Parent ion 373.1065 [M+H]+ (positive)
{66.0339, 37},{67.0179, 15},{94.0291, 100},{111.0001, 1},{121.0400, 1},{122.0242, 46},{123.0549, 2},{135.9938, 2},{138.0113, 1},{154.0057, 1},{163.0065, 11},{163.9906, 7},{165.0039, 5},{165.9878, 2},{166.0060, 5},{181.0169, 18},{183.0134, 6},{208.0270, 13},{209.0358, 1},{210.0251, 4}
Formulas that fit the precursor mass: C18H17ClN4O3 (+0.8 ppm), C20H17FO6 (-4.5 ppm), C10H22Cl2N8OS (-5.9 ppm); 143 CHNOPSFCl formulas within 10 ppm. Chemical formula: C18H17ClN4O3. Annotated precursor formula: C18H18ClN4O3+. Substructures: amide, benzene ring, pyridine, pyrimidine, aryl chloride. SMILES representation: CCCN(Cc1nc2cc(Cl)ccc2c(=O)[nH]1)C(=O)c1cc[nH]c(=O)c1. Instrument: Bruker timsTOF Pro 2. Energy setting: 60 eV. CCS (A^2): 189.1.
